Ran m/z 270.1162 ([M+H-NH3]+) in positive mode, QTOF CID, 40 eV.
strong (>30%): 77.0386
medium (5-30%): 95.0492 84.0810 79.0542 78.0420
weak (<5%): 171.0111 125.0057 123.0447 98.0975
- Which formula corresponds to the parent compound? C13H22N2O3S
- What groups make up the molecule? methoxy, primary amine, sulfonamide, benzene ring
- Assigned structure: CCC(N)(CC)CNS(=O)(=O)c1ccccc1OC
